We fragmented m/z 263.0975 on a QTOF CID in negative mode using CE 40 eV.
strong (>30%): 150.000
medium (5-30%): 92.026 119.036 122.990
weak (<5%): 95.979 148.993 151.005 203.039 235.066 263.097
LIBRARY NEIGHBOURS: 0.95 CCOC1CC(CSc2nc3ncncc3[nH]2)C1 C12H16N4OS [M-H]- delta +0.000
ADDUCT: [M-H]-
FORMULA: C12H16N4OS
SMILES: COCC1(CSc2nc3ncncc3[nH]2)CCC1
